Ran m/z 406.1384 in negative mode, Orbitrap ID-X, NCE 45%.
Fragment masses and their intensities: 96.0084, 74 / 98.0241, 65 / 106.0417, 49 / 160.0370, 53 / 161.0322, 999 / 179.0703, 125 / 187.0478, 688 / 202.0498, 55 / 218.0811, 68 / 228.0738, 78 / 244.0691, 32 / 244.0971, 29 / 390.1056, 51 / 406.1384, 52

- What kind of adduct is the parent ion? [M-H]-
- State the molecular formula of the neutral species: C20H20F3N3O3
- Structure, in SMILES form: COc1ccc(CCC(=O)N2CCN(c3ccnc(C(F)(F)F)c3)C(=O)C2)cc1
